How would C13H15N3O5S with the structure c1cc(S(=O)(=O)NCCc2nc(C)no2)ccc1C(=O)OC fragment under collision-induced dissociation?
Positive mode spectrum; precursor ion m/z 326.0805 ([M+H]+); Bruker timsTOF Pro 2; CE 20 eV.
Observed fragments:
Ion m/z,I,label
99.056,11,C4H7N2O+
111.056,21,C5H7N2O+
124.051,2,C5H6N3O+
135.044,10,C8H7O2+
163.051,5,
183.011,6,C8H7O3S+
199.007,15,C8H7O4S+
216.033,3,C8H10NO4S+
228.033,3,C9H10NO4S+
230.093,3,
294.055,100,C12H12N3O4S+
308.071,7,C13H14N3O4S+
312.065,3,C12H14N3O5S+
326.081,30,C13H16N3O5S+
Ion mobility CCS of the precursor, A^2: 173.8
